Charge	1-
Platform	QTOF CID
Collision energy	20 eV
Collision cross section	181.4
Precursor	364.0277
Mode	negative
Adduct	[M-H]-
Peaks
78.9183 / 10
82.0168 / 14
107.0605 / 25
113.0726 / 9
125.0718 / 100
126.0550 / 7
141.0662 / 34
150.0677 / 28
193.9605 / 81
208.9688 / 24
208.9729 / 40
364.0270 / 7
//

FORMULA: C15H16BrN3O3
GROUPS: carboxylic acid, tertiary amine, benzene ring, pyrrolidine, aryl bromide
SMILES: O=C(O)C1CCCN1Cc1nc(Cc2cccc(Br)c2)no1
